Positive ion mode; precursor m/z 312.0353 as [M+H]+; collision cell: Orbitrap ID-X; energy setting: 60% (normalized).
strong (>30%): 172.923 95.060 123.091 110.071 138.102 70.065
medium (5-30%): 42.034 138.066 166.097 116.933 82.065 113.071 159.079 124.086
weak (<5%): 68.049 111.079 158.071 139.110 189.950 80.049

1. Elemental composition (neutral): C12H14BrN3O2
2. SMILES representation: CCn1nc(C)c(NC(=O)c2ccc(Br)o2)c1C
